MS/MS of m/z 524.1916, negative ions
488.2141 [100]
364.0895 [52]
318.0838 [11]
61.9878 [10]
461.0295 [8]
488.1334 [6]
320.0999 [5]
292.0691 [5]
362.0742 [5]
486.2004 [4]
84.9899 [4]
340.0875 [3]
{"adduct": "[M+Cl]-", "candidate_formulas": "C32H28FN3O (+1.1 ppm), C29H29F2N3O2 (-1.2 ppm), C26H30F3N3O3 (-3.5 ppm); 101 CHNOPSFCl formulas within 5 ppm", "formula": "C26H30F3N3O3", "smiles": "CC1CC(n2c(Nc3ccc(OC(F)(F)F)cc3)nc3cc(CCC(=O)O)ccc32)CC(C)(C)C1", "instrument": "Orbitrap ID-X", "collision_energy": "merged NCE 15/20/60"}
